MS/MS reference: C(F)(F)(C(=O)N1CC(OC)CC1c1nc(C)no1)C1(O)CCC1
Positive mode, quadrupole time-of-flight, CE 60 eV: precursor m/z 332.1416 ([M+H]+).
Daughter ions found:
BIG PEAKS (above 30% of base peak)	68.050 [C4H6N+], 77.020 [C3H3F2+], 83.028 [C5H4F+], 103.036 [C5H5F2+]
MID-SIZE PEAKS (5-30%)	73.045 [C4H6F+], 79.055, 80.050 [C5H6N+], 94.029 [C5H4NO+], 100.040 [C4H6NO2+], 100.076 [C5H10NO+], 106.066, 130.066 [C6H9FNO+], 135.049 [C5H7F2NO+], 150.072 [C6H10F2NO+], 170.076 [C9H10F2N+]
